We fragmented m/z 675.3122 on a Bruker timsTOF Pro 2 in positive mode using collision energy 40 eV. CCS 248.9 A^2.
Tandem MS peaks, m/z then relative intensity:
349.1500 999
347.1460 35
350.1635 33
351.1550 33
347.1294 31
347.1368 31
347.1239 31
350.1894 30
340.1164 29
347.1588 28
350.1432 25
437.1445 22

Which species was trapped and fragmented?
[2M+Na]+
Assigned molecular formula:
C19H22N2O3
